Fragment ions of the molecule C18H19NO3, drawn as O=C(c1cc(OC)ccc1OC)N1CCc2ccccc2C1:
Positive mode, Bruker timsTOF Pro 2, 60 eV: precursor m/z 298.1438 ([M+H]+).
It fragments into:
strong (>30%): 150.0318 122.0370 [C7H6O2+] 107.0135 92.0266 [C6H4O+] 79.0187 77.0395 [C6H5+]
medium (5-30%): 165.0559 [C9H9O3+] 142.0658 [C10H8N+] 135.0083 115.0550 [C9H7+] 109.0656 [C7H9O+] 107.0499 [C7H7O+] 94.0421 [C6H6O+] 79.0549 [C6H7+]
weak (<5%): 140.0499 [C10H6N+] 132.0816 [C9H10N+] 116.0500 [C8H6N+] 91.0550 [C7H7+]
